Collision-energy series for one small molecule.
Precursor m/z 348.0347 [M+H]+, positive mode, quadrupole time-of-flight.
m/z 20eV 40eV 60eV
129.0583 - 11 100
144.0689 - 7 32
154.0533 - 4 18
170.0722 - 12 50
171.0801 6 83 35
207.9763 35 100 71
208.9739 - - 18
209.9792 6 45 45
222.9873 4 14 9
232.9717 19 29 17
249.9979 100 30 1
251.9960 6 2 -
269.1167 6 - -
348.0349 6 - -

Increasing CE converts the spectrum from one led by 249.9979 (C10H9BrN3+) to one led by 129.0583 (C9H7N+).
Question: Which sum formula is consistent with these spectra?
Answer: C15H14BrN3O2
Question: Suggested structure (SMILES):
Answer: Brc1ccc2[nH]cc(Cc3noc(C4CCOC4)n3)c2c1
